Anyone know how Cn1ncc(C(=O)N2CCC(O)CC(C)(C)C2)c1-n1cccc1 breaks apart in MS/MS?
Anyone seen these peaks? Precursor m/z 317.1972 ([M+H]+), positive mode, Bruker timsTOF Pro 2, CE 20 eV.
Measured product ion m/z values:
126.129/9(C8H16N+) 174.067/100(C9H8N3O+) 299.187/9(C17H23N4O+) 317.198/50(C17H25N4O2+)
